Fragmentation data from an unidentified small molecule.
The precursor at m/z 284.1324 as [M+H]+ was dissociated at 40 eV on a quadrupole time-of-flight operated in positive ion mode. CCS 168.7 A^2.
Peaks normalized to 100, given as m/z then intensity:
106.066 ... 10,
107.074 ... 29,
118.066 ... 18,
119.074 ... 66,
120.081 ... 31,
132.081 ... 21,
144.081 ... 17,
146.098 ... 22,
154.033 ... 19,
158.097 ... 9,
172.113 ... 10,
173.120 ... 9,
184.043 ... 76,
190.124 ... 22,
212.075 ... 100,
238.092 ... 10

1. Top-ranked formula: C14H21NO3S
2. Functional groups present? aniline nitrogen; benzene ring
3. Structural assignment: C1CC(CN(C)c2ccc(S(=O)(=O)CC)cc2)CO1
